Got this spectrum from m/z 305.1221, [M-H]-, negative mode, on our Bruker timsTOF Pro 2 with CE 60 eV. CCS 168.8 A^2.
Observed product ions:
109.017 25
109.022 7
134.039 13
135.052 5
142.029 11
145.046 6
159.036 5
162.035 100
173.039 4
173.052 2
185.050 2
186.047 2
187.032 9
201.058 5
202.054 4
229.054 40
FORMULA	C15H16F2N4O
SMILES	CCn1cnnc1NC(=O)C1(c2ccc(F)cc2F)CCC1
NAME	1-(2,4-difluorophenyl)-N-(4-ethyl-4H-1,2,4-triazol-3-yl)cyclobutane-1-carboxamide
